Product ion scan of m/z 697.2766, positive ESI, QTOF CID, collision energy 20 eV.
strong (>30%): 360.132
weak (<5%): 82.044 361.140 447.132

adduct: [2M+Na]+
neutral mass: 337.1426
formula: C19H19N3O3
fragments: 360.132 C19H19N3NaO3+
smiles: N#Cc1cn(CC(=O)N2CCOCC2C2CC2)c2ccccc2c1=O
